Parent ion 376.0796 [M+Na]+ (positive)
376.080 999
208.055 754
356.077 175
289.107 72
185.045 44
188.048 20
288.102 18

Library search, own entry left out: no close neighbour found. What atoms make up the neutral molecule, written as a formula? C17H17F2NO3S. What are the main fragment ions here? 208.055 C9H9F2NNaO+. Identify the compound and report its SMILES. O=S1(=O)C(c2ccccc2)CCN1Cc1ccccc1OC(F)F. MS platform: Bruker timsTOF Pro 2. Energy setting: 20 eV. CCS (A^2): 175.6.
